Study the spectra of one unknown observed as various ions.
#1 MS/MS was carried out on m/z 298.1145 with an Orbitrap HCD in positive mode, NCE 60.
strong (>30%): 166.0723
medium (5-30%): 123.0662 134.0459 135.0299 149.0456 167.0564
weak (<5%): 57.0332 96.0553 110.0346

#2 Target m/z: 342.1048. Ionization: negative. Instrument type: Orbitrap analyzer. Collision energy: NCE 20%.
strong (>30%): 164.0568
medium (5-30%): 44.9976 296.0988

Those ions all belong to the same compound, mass 297.1072 from 298.1145 as [M+H]+, 297.1066 from 342.1048 as [M+HCOO]-.
Q: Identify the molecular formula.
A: C11H15N5O5
Q: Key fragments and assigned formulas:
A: from the [M+H]+ precursor, 166.0723 C6H8N5O+, 149.0456 C6H5N4O+, 135.0299 C5H3N4O+, 134.0459 C5H4N5+, 123.0662 C5H7N4+
Q: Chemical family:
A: Purine nucleosides
Q: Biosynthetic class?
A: Carbohydrates > Nucleosides
Q: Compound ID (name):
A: Spongosine
Q: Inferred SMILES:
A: COc1nc(N)c2ncn(C3OC(CO)C(O)C3O)c2n1
